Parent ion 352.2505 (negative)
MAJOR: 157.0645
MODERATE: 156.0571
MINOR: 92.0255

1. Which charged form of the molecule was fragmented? [M-H]-
2. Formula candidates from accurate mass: C21H31N5 (-0.5 ppm), C13H35N7O2S (+1.4 ppm), C18H32FN5O (-3.7 ppm); 14 CHNOPSFCl formulas within 10 ppm
3. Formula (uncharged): C21H31N5
4. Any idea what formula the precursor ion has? C21H30N5-
5. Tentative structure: c1cncc(C(NCC2(N3CCCCC3)CCCCC2)c2ncc[nH]2)c1
6. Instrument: Bruker timsTOF Pro 2
7. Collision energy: 60 eV
8. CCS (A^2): 194.1
